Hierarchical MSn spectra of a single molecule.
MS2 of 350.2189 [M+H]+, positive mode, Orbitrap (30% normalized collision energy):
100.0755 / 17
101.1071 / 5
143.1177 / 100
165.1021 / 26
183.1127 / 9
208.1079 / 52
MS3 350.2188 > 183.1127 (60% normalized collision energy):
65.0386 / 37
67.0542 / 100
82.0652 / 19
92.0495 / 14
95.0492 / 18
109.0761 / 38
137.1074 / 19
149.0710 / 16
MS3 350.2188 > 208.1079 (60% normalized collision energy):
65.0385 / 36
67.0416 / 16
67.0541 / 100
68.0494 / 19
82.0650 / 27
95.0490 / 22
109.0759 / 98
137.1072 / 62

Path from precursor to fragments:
C17H28N5O3+ -(C8H13N3O)-> C9H15N2O2+
C17H28N5O3+ -(C7H14N2O)-> C10H14N3O2+
FORMULA: C17H27N5O3
SMILES: CCc1n[nH]c(=O)c(CNC(=O)N2CCCN(C(C)=O)CC2)c1CC
